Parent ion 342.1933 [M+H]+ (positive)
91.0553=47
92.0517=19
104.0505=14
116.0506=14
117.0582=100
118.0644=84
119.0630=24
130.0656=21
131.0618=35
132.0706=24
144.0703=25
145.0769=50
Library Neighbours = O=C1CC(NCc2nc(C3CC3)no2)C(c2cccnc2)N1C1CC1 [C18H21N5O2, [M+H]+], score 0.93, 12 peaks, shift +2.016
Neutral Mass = 341.1852
Candidate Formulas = C18H23N5O2 (+2.5 ppm), C17H28ClN3O2 (-2.9 ppm), C15H27N5O2S (-7.4 ppm); 32 CHNOPSFCl formulas within 10 ppm
Formula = C18H23N5O2
Fragments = 145.0769 C9H9N2+, 118.0644 C8H8N+, 117.0582 C8H7N+
Smiles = N(Cc1nc(C(C)C)no1)C1CC(=O)N(C2CC2)C1c1cccnc1
Instrument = Bruker timsTOF Pro 2
Collision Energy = 60 eV
Ccs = 184.7
